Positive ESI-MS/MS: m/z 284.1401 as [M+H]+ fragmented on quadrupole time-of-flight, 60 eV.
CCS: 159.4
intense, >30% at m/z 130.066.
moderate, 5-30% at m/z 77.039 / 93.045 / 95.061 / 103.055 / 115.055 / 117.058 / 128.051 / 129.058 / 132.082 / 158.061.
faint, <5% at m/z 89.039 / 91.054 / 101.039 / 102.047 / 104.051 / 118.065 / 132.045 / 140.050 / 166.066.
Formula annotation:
C16H17N3O2
Output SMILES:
COC1Cc2ccccc2N(C(=O)c2ccc(C)nn2)C1
